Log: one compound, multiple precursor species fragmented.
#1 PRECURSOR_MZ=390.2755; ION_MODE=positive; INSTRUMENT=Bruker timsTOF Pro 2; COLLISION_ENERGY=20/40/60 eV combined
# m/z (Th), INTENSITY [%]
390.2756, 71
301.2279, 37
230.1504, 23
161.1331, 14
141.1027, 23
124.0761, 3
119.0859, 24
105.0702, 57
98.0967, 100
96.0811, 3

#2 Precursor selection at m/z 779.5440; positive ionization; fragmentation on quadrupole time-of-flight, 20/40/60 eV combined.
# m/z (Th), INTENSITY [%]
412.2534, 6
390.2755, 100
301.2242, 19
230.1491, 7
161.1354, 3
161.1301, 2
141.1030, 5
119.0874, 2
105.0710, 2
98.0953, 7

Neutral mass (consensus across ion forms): 389.2682 from 390.2755 as [M+H]+; 389.2684 from 779.5440 as [2M+H]+
1. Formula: C22H35N3O3
2. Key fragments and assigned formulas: from the [2M+H]+ precursor, 161.1354 C12H17+, 141.1030 C7H13N2O+
3. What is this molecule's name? 2-[(1-{[2,2-dimethyl-1-(2-methylphenyl)propyl]carbamoyl}azepan-4-yl)(methyl)amino]acetic acid
4. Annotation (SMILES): Cc1ccccc1C(NC(=O)N1CCCC(N(C)CC(=O)O)CC1)C(C)(C)C
